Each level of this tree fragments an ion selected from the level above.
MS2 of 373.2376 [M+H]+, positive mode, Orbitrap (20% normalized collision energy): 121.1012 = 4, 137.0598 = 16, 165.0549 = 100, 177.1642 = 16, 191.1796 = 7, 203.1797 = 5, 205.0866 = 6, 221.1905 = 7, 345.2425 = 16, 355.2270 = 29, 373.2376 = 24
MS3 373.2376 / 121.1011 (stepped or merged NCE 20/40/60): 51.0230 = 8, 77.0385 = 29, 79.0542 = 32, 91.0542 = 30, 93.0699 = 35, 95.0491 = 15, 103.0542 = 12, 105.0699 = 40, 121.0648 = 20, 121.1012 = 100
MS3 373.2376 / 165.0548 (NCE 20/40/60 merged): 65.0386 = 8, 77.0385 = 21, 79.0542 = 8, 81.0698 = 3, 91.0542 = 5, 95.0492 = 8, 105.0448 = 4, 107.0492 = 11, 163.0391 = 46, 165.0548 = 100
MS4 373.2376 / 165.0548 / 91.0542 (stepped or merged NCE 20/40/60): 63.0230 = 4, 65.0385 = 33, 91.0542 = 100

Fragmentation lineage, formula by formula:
C23H33O4+, minus C14H20O4 gives C9H13+
C23H33O4+, minus C14H24O gives C9H9O3+, minus C2H2O3 gives C7H7+
What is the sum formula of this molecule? C23H32O4
Resolved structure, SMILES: CC(=CCc1c(O)cc(C)c(C=O)c1O)CCC1(C)C(C)CCC(=O)C1C
What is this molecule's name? LL-Z1272.Episilon
